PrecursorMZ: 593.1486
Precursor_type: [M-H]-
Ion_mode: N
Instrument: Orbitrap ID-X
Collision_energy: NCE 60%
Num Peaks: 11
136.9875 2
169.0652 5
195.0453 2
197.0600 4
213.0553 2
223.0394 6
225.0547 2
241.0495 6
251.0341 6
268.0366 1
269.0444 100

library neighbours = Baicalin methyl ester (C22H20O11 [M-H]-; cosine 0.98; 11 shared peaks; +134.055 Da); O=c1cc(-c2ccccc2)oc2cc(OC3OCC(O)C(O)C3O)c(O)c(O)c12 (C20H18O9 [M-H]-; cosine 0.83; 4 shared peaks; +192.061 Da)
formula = C27H30O15
rdbe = 13
smiles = O=c1cc(-c2ccccc2)oc2cc(OC3OC(COC4OC(CO)C(O)C(O)C4O)C(O)C(O)C3O)c(O)c(O)c12
name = Oroxin B
